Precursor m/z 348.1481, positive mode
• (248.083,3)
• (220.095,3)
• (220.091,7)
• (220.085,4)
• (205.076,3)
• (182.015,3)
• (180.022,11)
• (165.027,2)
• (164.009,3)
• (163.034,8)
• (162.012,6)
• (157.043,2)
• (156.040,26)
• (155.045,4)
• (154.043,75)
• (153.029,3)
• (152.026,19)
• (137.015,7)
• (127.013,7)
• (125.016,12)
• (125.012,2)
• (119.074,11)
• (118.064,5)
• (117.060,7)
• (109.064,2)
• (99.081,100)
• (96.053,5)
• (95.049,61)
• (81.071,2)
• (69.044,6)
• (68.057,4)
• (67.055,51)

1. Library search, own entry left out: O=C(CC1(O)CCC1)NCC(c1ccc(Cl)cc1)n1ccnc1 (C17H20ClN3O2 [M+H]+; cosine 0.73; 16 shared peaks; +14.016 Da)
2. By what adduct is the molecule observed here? [M+H]+
3. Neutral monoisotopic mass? 347.1401
4. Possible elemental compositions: C18H22ClN3O2 (+2.2 ppm), C11H24F2N3O5P (-3.9 ppm), C21H18FN3O (-7.4 ppm); 66 CHNOPSFCl formulas within 10 ppm
5. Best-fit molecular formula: C18H22ClN3O2
6. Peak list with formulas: 154.043 C8H9ClN+; 152.026 C8H7ClN+; 99.081 C6H11O+; 95.049 C6H7O+; 67.055 C5H7+
7. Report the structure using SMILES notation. COC1(C(=O)NCC(c2ccc(Cl)cc2)n2ccnc2)CCCC1
8. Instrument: Bruker timsTOF Pro 2
9. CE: 40 eV
10. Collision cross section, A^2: 187.0
